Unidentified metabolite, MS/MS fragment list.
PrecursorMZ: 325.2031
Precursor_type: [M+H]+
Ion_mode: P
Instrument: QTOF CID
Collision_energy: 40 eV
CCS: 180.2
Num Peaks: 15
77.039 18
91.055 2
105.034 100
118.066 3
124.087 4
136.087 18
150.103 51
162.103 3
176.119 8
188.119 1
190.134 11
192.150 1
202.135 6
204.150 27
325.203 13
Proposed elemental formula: C19H24N4O
Can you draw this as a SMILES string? Cc1cnc(N2CCCC(CNC(=O)c3ccccc3)C2)nc1C
